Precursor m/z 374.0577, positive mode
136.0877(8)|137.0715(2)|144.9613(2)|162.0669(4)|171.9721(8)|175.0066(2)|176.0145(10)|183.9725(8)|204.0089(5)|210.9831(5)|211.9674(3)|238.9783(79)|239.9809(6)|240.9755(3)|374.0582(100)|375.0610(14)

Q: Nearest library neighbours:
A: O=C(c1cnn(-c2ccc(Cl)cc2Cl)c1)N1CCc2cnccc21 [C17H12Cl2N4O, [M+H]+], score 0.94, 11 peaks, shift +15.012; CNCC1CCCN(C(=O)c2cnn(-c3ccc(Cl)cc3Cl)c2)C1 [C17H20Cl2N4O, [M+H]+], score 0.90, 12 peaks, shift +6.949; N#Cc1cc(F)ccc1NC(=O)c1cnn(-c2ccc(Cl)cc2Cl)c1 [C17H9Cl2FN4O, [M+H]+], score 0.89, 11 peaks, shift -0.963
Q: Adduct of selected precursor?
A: [M+H]+
Q: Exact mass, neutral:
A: 373.0497
Q: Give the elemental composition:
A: C17H13Cl2N5O
Q: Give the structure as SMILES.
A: c1(Cl)cc(Cl)ccc1-n1cc(C(=O)Nc2cnc(C3CC3)nc2)cn1
Q: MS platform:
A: Bruker timsTOF Pro 2
Q: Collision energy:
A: stepped 20/40/60 eV
Q: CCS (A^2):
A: 197.2
